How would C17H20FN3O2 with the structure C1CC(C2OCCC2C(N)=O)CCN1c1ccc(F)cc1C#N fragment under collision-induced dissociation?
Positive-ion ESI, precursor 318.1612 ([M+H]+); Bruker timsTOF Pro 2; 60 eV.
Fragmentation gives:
strong (>30%): 149.052 147.036 122.041 186.072 199.073 185.064 198.072
medium (5-30%): 91.055 213.083 200.077 95.030 224.087
CCS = 169.2
